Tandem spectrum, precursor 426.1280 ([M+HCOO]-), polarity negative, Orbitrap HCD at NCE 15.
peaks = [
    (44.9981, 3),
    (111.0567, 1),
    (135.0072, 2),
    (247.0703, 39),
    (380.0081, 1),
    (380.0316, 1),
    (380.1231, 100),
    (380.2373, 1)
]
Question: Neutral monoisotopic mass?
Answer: 381.1300
Question: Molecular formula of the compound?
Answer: C18H18F3N3O3
Question: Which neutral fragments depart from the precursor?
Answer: CH2O2 (formic acid from the adduct) to 380.1231
Question: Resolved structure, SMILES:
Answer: Cc1ccc(NC(=O)N2CCN(C(=O)c3ccoc3C(F)(F)F)CC2)cc1
